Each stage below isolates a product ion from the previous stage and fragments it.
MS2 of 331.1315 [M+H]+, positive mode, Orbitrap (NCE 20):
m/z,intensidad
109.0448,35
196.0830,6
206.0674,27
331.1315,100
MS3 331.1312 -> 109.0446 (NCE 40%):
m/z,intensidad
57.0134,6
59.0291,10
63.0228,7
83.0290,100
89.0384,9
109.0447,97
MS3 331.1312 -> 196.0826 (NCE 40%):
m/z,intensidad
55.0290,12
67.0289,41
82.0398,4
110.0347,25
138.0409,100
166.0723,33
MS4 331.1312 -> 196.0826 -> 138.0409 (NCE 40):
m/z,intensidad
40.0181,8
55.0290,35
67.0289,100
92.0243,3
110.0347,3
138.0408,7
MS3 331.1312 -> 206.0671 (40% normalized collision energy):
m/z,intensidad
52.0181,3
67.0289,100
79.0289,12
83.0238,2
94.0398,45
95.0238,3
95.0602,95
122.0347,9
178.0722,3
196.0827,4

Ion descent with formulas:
C15H16FN6O2+ -(C8H10N6O2)-> C7H6F+
C15H16FN6O2+ -(C7H8FN)-> C8H8N5O2+
1. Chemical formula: C15H15FN6O2
2. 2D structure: c1cc(F)ccc1CNC(=O)Cn1cnc2c(nnn2CC)c1=O
